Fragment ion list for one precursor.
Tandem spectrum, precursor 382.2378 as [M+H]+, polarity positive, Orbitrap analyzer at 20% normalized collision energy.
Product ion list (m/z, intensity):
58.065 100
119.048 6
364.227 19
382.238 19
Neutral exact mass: 381.2304
Product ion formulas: 364.227 C24H30NO2+; 119.048 C8H7O+; 58.065 C3H8N+
Fragment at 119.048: C8H7O+
What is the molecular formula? C24H31NO3
Structure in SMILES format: Cc1ccc(C(=O)Oc2ccc(C(CN(C)C)C3(O)CCCCC3)cc2)cc1
Name: Ansofaxine
